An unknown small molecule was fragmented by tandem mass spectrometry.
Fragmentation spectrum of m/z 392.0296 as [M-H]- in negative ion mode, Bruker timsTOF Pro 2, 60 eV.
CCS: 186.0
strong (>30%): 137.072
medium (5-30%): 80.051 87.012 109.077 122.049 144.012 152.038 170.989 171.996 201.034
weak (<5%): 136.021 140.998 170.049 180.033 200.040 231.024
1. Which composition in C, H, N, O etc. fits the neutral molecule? C14H14ClF2N3O4S
2. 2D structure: CNC(=O)c1cc(S(=O)(=O)Nc2ccc(OC(F)F)c(Cl)c2)cn1C
